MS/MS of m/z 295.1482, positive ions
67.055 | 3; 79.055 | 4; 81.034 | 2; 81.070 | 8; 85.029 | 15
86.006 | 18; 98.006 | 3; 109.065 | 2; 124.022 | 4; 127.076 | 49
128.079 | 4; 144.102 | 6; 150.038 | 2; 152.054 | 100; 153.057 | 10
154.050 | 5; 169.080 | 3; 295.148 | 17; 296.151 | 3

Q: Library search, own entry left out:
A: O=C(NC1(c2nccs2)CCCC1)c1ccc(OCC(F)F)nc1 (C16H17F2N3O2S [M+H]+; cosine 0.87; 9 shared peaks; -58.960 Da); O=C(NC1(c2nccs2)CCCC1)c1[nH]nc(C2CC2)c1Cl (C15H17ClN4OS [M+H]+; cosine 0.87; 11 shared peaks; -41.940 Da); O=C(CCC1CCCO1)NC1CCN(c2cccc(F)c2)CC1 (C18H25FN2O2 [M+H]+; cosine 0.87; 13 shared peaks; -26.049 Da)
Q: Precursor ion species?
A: [M+H]+
Q: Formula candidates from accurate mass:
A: C15H22N2O2S (+2.5 ppm), C14H24ClFO3 (+3.8 ppm), C13H24FO4P (+4.4 ppm), C17H20F2O2 (-7.5 ppm), C8H19FN8OS (+7.7 ppm); 24 CHNOPSFCl formulas within 10 ppm
Q: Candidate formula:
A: C15H22N2O2S
Q: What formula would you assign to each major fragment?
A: 152.054 C8H10NS+; 127.076 C7H11O2+; 86.006 C3H4NS+
Q: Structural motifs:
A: amide; thiazole
Q: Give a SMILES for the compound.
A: O=C(CCC1CCCO1)NC1(c2nccs2)CCCC1
Q: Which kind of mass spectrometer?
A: Bruker timsTOF Pro 2
Q: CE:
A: 20/40/60 eV combined
Q: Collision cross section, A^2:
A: 164.5
